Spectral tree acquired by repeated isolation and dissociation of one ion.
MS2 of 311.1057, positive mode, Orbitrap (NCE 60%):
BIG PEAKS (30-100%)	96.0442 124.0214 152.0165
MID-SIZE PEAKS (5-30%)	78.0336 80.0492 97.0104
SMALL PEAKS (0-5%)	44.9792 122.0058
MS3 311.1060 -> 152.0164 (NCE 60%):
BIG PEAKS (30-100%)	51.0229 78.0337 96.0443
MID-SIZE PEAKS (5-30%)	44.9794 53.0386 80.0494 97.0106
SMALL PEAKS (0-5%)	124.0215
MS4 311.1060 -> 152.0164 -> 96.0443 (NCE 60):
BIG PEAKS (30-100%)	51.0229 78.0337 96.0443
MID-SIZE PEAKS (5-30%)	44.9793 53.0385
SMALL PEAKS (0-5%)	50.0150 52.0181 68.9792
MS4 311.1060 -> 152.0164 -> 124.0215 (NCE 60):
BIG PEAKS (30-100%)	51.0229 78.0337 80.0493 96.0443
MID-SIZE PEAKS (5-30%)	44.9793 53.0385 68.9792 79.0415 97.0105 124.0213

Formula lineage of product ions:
C14H19N2O4S+ -(C7H13NO3)-> C7H6NOS+ -(C2S)-> C5H6NO+
C14H19N2O4S+ -(C7H13NO3)-> C7H6NOS+ -(CO)-> C6H6NS+
{"adduct": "[M+H]+", "formula": "C14H18N2O4S", "smiles": "COC1CC(C(=O)OC)N(C(=O)c2cccnc2SC)C1", "name": "methyl 4-methoxy-1-(2-(methylthio)nicotinoyl)pyrrolidine-2-carboxylate"}
